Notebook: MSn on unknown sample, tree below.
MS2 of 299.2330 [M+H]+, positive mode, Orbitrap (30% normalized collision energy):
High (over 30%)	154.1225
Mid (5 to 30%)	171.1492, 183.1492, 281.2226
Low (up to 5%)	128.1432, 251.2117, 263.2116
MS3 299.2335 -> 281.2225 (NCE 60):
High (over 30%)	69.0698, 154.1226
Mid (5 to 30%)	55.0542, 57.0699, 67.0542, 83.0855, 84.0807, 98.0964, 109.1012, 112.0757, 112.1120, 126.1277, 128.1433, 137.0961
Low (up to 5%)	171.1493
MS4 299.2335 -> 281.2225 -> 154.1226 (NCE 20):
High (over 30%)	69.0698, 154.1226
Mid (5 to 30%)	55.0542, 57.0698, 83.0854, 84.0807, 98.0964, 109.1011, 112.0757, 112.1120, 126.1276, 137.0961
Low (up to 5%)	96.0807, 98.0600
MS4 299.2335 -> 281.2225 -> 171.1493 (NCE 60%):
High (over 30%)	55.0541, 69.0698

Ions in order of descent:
C16H31N2O3+ -(H2O)-> C16H29N2O2+ -(C7H13NO)-> C9H16NO+
C16H31N2O3+ -(H2O)-> C16H29N2O2+ -(C7H10O)-> C9H19N2O+
Determine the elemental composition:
C16H30N2O3
Structure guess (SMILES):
CC1(C)CCCN(C(=O)NCCC2(O)CCOCC2)CC1
